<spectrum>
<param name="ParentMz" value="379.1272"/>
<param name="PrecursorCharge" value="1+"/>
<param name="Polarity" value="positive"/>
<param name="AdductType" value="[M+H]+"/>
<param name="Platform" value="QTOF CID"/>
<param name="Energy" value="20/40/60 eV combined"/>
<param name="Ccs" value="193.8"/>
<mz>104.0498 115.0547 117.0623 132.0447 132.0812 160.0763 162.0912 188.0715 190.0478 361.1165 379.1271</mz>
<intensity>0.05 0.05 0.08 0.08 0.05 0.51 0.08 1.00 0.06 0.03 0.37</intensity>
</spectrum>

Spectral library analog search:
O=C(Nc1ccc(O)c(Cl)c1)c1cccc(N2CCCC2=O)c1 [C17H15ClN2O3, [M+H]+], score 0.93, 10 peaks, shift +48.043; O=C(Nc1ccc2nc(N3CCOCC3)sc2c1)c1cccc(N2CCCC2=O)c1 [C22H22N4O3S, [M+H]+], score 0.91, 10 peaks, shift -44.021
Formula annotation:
C19H17F3N2O3
Top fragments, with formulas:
162.0912 C10H12NO+, 160.0763 C10H10NO+, 132.0447 C8H6NO+
Suggested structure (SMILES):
O=C(Nc1ccc(OCC(F)(F)F)cc1)c1cccc(N2CCCC2=O)c1
